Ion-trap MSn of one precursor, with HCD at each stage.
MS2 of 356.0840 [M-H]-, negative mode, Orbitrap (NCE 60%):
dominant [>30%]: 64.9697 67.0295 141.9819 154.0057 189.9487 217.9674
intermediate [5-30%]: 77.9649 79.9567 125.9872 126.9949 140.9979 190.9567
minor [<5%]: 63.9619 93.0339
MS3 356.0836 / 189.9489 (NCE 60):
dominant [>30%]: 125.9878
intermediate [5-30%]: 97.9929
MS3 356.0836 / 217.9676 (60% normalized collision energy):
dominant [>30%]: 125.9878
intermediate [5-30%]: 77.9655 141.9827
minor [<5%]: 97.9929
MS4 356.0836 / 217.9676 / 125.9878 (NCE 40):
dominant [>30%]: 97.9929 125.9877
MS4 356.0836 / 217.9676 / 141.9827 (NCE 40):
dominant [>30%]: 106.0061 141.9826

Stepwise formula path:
C15H19ClN3O3S-, minus C8H14N2 gives C7H5ClNO3S-, minus CH2NO2S gives C6H3ClO-
Molecular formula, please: C15H20ClN3O3S
Proposed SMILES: CCCOc1cc(S(=O)(=O)NCCCn2ccnc2)ccc1Cl
